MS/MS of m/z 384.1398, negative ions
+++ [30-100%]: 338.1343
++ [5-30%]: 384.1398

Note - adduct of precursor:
[M+HCOO]-
Formula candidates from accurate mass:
C13H23F2N3O3S (-3.6 ppm), C15H21N3O6 (-4.2 ppm), C18H23ClFNO2 (+4.3 ppm), C9H19F2N9OS (+4.3 ppm); 22 CHNOPSFCl formulas within 5 ppm
Molecular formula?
C15H21N3O6
Formula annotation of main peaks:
338.1343 C15H20N3O6-
Compound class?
Benzoic acids and derivatives
Give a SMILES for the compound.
O=C(NCCO)c1cc(C(=O)NCCO)cc(C(=O)NCCO)c1
Which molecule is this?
LM 22A4
Which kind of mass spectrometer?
Orbitrap ID-X
Which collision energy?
NCE 15%
